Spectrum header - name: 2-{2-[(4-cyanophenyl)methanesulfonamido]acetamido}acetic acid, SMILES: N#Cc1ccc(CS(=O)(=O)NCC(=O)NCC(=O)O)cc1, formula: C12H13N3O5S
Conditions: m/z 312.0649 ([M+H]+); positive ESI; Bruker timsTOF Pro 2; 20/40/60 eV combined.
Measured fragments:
89.0395[17] [C7H5+], 116.0504[100] [C8H6N+], 117.0447[3], 145.0766[14], 202.1003[3]
CCS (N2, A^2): 179.8
